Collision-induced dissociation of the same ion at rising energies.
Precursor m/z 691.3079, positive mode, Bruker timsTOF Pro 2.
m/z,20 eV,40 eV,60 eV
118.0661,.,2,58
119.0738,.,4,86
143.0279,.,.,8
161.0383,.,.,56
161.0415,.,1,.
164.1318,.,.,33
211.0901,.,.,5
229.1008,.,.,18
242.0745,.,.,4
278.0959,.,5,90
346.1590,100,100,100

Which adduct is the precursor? [2M+H]+
What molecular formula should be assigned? C18H23N3O2S
Chemical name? 1-{[1-(cyclobutylmethyl)-3,5-dimethyl-1H-pyrazol-4-yl]sulfonyl}-2,3-dihydro-1H-indole
What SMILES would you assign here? C1CCC1Cn1nc(C)c(S(=O)(=O)N2CCc3ccccc32)c1C
